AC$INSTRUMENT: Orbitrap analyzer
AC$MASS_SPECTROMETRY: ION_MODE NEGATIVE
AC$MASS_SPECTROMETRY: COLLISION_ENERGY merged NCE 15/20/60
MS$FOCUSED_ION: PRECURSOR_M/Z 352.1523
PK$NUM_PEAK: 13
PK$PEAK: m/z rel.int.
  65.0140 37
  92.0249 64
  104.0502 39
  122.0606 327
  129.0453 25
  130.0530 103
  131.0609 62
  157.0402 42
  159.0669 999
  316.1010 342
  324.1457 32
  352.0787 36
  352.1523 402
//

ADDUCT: [M-H]-
NEUTRAL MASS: 353.1600
PRECURSOR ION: C17H18N7O2-
FRAGMENTS: 159.0669 C8H7N4-, 131.0609 C8H7N2-, 130.0530 C8H6N2-, 122.0606 C7H8NO-, 104.0502 C7H6N-, 92.0249 C4H2N3-, 65.0140 C3HN2-
FORMULA: C17H19N7O2
RDBE: 12
GROUPS: amide; benzene ring; pyrazole
SMILES: O=C(Cc1ccc(-n2cnnn2)cc1)Nc1cnn(CC2CCCO2)c1
